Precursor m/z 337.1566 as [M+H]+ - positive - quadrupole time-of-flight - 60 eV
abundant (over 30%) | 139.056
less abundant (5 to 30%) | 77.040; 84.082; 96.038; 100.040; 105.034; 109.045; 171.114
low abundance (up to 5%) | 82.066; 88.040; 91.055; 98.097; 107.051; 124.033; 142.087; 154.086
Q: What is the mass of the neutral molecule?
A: 336.1485
Q: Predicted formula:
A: C17H21FN2O4
Q: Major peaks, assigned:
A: 139.056 C8H8FO+, 109.045 C7H6F+, 100.040 C4H6NO2+, 96.038 C6H5F+, 84.082 C5H10N+
Q: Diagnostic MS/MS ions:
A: 109.045 = fluorobenzyl
Q: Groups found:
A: amide; methoxy; carbamate; benzene ring; pyrrolidine; aryl fluoride
Q: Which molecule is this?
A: 3-({1-[2-(3-fluoro-4-methoxyphenyl)acetyl]pyrrolidin-3-yl}methyl)-1,3-oxazolidin-2-one
Q: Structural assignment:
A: COc1ccc(CC(=O)N2CCC(CN3CCOC3=O)C2)cc1F
